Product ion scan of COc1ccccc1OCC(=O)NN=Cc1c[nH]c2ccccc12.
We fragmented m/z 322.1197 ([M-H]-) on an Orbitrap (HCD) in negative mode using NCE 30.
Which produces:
large: 146.0604, 141.0451 [C9H5N2-], 123.0445 [C7H7O2-]. medium: 142.0654, 199.0742 [C11H9N3O-], 108.0210, 322.1187 [C18H16N3O3-], 157.0637 [C9H7N3-]. small: 198.0665 [C11H8N3O-], 158.0715 [C9H8N3-], 155.0607, 128.0499 [C9H6N-].
